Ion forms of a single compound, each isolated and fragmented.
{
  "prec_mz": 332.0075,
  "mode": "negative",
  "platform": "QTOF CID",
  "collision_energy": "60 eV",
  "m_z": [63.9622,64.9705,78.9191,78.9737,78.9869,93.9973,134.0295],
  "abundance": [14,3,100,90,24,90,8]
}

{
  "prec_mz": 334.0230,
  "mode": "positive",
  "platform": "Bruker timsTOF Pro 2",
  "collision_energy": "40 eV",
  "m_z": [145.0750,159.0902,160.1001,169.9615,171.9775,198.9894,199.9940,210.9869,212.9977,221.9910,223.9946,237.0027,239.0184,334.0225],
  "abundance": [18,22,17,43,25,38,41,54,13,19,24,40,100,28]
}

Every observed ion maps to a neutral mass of 333.0148 from 332.0075 as [M-H]-; 333.0157 from 334.0230 as [M+H]+.
Question: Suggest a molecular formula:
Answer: C11H16BrN3O2S
Question: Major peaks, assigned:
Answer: from the [M+H]+ precursor, 239.0184 C10H12BrN2+; 237.0027 C10H10BrN2+; 223.9946 C9H9BrN2+; 210.9869 C8H8BrN2+; 169.9615 C6H5BrN+
Question: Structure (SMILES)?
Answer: O=S(C)(=O)NC1CCN(c2ccc(Br)c(C)n2)C1
